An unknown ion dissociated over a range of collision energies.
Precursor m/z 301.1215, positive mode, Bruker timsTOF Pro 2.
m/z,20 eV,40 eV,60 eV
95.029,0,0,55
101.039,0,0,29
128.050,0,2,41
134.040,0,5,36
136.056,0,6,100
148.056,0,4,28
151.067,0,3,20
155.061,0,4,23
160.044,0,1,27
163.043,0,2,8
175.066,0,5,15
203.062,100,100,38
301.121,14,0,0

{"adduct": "[M+H]+", "fragments": "203.062 C11H8FN2O+, 175.066 C10H8FN2+, 160.044 C9H5FN2+, 155.061 C10H7N2+, 95.029 C6H4F+", "formula": "C14H13FN6O", "smiles": "Cc1c(C(=O)Nc2nncn2C)cnn1-c1ccccc1F"}
